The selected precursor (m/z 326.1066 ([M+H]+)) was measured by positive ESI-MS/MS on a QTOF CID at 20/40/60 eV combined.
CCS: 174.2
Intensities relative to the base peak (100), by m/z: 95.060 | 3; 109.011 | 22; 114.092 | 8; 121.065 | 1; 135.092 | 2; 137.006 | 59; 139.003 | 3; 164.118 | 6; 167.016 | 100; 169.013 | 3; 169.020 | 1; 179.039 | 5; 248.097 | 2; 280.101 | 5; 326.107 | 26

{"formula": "C15H19NO5S", "smiles": "O=C(NC(C(=O)O)C1CCCOC1)c1cc2c(s1)CCOC2"}
